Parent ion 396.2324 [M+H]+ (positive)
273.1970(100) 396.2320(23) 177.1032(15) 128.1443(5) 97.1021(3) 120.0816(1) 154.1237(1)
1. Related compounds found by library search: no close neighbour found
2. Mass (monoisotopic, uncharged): 395.2243
3. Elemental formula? C20H33N3O3S
4. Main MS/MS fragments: 273.1970 C17H25N2O+, 177.1032 C10H13N2O+, 128.1443 C8H18N+
5. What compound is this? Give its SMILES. CC1CCC(N(C)C(=O)NCc2ccc(CS(=O)(=O)NC(C)C)cc2)CC1
6. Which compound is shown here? 1-methyl-1-(4-methylcyclohexyl)-3-[(4-{[(propan-2-yl)sulfamoyl]methyl}phenyl)methyl]urea
7. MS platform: Bruker timsTOF Pro 2
8. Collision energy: 20 eV
9. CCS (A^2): 204.0
